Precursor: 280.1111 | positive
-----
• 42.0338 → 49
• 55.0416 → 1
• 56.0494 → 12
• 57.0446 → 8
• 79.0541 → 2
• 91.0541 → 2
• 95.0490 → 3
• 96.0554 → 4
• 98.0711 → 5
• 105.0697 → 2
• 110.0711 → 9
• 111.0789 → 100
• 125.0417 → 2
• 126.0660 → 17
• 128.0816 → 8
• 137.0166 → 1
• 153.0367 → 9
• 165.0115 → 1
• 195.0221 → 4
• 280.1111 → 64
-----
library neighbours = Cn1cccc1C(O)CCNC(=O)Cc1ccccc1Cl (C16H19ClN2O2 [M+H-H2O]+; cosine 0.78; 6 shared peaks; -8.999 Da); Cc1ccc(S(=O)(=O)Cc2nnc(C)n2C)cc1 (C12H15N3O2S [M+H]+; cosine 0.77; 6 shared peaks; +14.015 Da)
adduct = [M+H]+
candidate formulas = C13H17N3O2S (-1.2 ppm), C7H16F3N3O5 (-1.4 ppm), C8H18ClN7S (+1.9 ppm); 12 CHNOPSFCl formulas within 5 ppm
formula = C13H17N3O2S
precursor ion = C13H18N3O2S+
name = 3-[(3,4-dimethylbenzenesulfonyl)methyl]-4,5-dimethyl-4H-1,2,4-triazole
smiles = Cc1ccc(S(=O)(=O)Cc2nnc(C)n2C)cc1C
instrument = Orbitrap ID-X, MSn scans merged into one pseudo-MS2
collision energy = stepped or merged NCE 20/30/40/60
